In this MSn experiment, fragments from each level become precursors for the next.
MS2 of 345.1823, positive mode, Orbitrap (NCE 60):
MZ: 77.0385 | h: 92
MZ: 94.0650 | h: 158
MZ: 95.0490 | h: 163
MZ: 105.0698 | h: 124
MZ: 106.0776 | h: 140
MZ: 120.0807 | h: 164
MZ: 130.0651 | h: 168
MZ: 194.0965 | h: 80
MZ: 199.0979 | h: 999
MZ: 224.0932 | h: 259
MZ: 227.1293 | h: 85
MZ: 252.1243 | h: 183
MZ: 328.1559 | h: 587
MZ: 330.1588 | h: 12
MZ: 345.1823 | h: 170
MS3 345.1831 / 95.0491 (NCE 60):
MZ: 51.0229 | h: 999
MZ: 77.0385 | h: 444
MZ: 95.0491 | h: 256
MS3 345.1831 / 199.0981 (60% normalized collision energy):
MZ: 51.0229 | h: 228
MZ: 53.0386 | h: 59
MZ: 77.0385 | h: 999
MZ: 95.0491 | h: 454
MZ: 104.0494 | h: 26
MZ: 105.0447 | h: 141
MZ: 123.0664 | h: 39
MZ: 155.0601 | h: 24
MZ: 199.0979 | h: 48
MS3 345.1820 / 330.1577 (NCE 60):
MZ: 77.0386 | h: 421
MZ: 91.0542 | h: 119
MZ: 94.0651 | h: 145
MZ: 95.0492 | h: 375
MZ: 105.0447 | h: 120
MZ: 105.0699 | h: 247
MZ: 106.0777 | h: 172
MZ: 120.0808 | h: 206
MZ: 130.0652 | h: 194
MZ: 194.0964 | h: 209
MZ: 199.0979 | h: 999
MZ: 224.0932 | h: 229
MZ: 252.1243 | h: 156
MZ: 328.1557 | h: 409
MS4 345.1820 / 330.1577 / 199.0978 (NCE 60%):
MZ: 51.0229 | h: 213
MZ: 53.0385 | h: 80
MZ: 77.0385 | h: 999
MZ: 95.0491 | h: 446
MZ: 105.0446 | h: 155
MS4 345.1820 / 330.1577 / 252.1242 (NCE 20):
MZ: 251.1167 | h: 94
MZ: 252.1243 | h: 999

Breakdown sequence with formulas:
C20H21N6+, minus CH3 gives C19H18N6+, minus C5H4N gives C14H14N5+
Q: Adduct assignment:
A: [M+H]+
Q: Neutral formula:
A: C20H20N6
Q: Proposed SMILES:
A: Cc1ccc(Nc2nc(Nc3ccccc3)c3cnn(C)c3n2)cc1C
